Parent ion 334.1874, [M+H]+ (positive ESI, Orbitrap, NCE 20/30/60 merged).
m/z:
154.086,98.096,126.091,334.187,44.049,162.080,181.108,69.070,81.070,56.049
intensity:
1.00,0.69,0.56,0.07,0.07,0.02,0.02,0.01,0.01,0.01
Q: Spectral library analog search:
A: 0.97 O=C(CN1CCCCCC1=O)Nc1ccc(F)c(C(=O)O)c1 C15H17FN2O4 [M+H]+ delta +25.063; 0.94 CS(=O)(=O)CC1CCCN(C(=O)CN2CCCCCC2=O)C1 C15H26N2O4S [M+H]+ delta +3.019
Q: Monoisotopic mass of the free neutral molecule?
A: 333.1801
Q: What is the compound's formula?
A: C16H23N5O3
Q: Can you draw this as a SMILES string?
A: O=C(CN1CCCCCC1=O)NC1CCN(c2ncc[nH]c2=O)C1
